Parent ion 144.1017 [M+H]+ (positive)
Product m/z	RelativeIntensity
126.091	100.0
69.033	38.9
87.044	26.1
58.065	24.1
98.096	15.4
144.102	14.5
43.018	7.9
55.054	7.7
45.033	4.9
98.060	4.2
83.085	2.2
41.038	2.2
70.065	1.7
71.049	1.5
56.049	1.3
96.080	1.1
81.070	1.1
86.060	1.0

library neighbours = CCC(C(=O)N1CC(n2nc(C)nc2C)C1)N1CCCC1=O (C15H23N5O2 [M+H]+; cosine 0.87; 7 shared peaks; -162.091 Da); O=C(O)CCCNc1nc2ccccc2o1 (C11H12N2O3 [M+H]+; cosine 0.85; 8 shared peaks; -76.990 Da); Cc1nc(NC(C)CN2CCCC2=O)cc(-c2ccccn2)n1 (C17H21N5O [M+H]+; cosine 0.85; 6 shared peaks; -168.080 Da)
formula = C7H13NO2
smiles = CCC1NCCC1C(=O)O
name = 2-ethylpyrrolidine-3-carboxylic acid
instrument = Orbitrap ID-X
collision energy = NCE 30%
